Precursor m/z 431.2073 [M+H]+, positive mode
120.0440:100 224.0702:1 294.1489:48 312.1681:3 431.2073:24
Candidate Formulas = C19H33F3O5S (-0.1 ppm), C25H26N4O3 (-1.1 ppm), C22H35FO3S2 (-2.7 ppm), C18H32ClN6O2P (-2.9 ppm), C21H35Cl2F3O (-3.9 ppm); 67 CHNOPSFCl formulas within 5 ppm
Formula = C25H26N4O3
Precursor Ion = C25H27N4O3+
Groups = amide, lactam, aniline nitrogen, benzene ring, pyridine
Smiles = CCCCCOc1ccc(C2Nc3ccccc3C(=O)N2NC(=O)c2ccncc2)cc1
Instrument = Orbitrap ID-X
Collision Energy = 20% (normalized)
